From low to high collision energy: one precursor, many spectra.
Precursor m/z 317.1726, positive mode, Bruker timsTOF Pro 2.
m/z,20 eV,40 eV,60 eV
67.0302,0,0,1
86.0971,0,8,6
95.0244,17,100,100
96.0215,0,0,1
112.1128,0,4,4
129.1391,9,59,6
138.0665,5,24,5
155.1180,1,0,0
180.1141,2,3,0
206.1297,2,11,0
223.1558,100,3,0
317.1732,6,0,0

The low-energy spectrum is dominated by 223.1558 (C11H19N4O+), the high-energy spectrum by 95.0244 (C4H3N2O+).
- Fragmented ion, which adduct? [M+H]+
- What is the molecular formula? C15H20N6O2
- Annotated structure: [nH]1cc(C(=O)N2CCN(C(=O)c3cn[nH]c3)C(CCC)C2)cn1
